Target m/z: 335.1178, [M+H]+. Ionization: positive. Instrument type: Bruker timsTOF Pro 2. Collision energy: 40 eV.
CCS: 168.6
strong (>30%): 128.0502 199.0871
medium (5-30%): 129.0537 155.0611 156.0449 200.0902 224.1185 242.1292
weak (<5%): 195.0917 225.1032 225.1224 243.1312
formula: C15H18N4O3S
smiles: CNS(=O)(=O)N1CCN(C(=O)c2nccc3ccccc23)CC1
